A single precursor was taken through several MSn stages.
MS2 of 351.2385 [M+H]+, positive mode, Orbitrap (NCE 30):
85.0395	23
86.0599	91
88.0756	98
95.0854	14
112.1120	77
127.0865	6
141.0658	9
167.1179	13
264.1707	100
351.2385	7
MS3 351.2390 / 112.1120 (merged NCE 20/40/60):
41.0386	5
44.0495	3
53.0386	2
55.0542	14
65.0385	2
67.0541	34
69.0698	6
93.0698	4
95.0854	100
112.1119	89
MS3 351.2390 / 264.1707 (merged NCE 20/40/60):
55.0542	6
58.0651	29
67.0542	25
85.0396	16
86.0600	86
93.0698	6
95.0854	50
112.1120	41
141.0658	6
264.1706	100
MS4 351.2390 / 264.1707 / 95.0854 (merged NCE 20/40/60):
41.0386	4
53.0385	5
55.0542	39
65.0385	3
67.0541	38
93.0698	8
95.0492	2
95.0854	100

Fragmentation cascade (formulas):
C18H31N4O3+, minus C11H17N3O3 gives C7H14N+
C18H31N4O3+, minus C4H9NO gives C14H22N3O2+, minus C7H11N3O2 gives C7H11+
{"formula": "C18H30N4O3", "smiles": "O1CCN(C2(CNC(=O)Nc3c(C)noc3CC)CCCCC2)CC1"}
